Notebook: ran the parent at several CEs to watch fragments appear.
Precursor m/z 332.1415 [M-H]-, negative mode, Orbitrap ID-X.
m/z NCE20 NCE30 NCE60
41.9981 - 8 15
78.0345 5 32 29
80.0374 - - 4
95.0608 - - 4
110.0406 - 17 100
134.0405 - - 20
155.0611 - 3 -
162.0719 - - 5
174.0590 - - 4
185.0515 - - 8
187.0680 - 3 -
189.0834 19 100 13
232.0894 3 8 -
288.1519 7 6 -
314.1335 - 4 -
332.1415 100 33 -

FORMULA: C17H20FN3O3
SMILES: CCc1c(C(=O)NCC(C)CC(=O)O)cnn1-c1ccc(F)cc1
